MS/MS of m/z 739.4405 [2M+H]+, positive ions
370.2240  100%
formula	C20H27N5O2
rdbe	10
instrument	Bruker timsTOF Pro 2
collision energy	20 eV
ccs	280.4
